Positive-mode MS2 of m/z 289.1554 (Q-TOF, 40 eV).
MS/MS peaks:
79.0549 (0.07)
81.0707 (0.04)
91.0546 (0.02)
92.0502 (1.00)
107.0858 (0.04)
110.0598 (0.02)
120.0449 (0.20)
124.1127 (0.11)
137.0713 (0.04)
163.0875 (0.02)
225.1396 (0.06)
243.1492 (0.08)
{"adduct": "[M+H]+", "formula": "C16H20N2O3", "smiles": "c1cc(C)nc(C(=O)N2C(C(=O)O)CC3CCCCC32)c1"}
